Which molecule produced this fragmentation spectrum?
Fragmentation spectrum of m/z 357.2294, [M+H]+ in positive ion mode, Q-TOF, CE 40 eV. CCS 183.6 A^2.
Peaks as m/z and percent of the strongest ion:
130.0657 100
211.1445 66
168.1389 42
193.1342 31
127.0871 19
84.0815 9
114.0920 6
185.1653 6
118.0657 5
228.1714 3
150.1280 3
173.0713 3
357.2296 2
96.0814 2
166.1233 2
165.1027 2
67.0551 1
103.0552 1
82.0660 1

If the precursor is [M+H]+, then M = 357.2294 - 1.0073 = 356.2221 Da.
33 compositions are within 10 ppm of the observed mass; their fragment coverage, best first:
C20H28N4O2 +2.5 ppm, 99%
C13H25FN10O +6.8 ppm, 75%
C17H29FN4O3 -0.7 ppm, 65%
C17H32N4O2S -6.9 ppm, 65%
C18H33N2O3P -2.1 ppm, 64%
best_formula=C20H28N4O2 ppm_error=+2.5 rdbe=9
How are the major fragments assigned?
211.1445 C11H19N2O2+, loss of C9H10N2
193.1342 C11H17N2O+, loss of C9H12N2O
168.1389 C10H18NO+, loss of C10H11N3O
130.0657 C9H8N+, loss of C11H21N3O2
127.0871 C6H11N2O+, loss of C14H18N2O
Parts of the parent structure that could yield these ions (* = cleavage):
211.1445 *C(=O)NC1CCN(C2CCCC2O)CC1
193.1342 *C(=O)NC1CCN(C2CCCC2*)CC1
168.1389 *C1CCN(C2CCCC2O)CC1
130.0657 *Cc1cc2ccccc2[nH]1
The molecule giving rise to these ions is O=C(NCc1cc2ccccc2[nH]1)NC1CCN(C2CCCC2O)CC1 (C20H28N4O2).
